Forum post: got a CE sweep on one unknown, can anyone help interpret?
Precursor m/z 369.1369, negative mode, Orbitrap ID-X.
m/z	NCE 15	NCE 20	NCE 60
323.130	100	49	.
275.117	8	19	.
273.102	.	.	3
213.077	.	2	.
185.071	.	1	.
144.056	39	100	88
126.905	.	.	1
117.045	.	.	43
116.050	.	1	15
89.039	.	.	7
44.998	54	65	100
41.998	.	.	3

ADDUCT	[M+HCOO]-
FRAGMENTS	323.130 C18H16FN4O-
FORMULA	C18H17FN4O
SMILES	Cc1cccc(C(=O)NCCn2cc(-c3ccccc3)nn2)c1F
